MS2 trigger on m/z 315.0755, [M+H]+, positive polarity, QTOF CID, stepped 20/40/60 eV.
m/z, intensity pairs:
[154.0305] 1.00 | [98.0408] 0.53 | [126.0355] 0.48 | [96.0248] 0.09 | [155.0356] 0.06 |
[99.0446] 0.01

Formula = C14H10F4N2O2
Smiles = C(F)(F)(F)c1ccccc1NC(=O)Cn1cc(F)ccc1=O
Name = 2-(5-fluoro-2-oxo-1,2-dihydropyridin-1-yl)-N-[2-(trifluoromethyl)phenyl]acetamide
